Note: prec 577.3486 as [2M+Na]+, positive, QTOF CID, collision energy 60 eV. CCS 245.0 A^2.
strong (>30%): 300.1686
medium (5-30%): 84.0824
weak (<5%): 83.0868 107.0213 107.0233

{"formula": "C15H23N3O2", "fragments": "300.1686 C15H23N3NaO2+, 107.0213 C3H4N2NaO+, 84.0824 C5H10N+", "rdbe": "6", "smiles": "Cc1nc(C2(NC(=O)C3CCCCC3)CCCC2)no1"}
